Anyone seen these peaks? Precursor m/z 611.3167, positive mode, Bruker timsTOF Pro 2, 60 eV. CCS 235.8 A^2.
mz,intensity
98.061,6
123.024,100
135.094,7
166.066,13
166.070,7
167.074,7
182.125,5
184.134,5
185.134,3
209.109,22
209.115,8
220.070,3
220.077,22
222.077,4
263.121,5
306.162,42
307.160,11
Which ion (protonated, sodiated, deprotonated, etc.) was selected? [2M+H]+. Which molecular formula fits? C16H20FN3O2. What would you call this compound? 5-{[4-(3-fluorobenzoyl)piperazin-1-yl]methyl}pyrrolidin-2-one. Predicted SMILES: O=C1CCC(CN2CCN(C(=O)c3cccc(F)c3)CC2)N1.
